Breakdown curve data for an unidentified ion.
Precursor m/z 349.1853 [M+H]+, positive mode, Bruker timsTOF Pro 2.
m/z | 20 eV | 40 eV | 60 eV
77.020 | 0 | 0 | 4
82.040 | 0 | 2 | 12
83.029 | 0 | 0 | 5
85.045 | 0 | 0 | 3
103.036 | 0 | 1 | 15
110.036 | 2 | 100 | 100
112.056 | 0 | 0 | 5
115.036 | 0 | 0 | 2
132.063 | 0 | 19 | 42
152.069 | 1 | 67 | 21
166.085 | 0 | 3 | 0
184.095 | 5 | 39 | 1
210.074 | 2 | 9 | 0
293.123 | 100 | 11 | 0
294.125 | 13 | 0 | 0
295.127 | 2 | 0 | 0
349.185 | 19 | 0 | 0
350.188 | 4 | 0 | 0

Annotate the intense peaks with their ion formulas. 293.123 C11H16F3N4O2+, 184.095 C7H13F3NO+, 152.069 C6H9F3N+, 132.063 C6H8F2N+, 103.036 C5H5F2+, 82.040 C3H4N3+
Molecular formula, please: C15H23F3N4O2
SMILES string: COC1(C(F)(F)F)CCN(C(=O)Nc2cnn(C(C)(C)C)c2)CC1
